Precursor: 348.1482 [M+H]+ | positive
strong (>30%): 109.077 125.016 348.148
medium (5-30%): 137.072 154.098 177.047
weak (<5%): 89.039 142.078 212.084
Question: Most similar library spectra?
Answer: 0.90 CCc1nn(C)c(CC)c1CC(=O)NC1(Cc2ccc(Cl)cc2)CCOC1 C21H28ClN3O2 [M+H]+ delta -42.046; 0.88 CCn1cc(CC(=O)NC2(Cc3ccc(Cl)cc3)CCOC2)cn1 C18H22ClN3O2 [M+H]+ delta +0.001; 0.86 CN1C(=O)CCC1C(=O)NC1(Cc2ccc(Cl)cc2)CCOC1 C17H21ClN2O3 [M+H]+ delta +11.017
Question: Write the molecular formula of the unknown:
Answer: C18H22ClN3O2
Question: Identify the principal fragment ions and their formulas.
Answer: 212.084 C11H15ClNO+; 177.047 C11H10Cl+; 154.098 C7H12N3O+; 142.078 C11H10+; 125.016 C7H6Cl+; 109.077 C6H9N2+
Question: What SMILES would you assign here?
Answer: Cc1n[nH]c(C)c1CC(=O)NC1(Cc2ccc(Cl)cc2)CCOC1
Question: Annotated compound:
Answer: N-{3-[(4-chlorophenyl)methyl]oxolan-3-yl}-2-(3,5-dimethyl-1H-pyrazol-4-yl)acetamide
Question: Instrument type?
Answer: Bruker timsTOF Pro 2
Question: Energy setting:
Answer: stepped 20/40/60 eV
Question: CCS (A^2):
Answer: 176.0
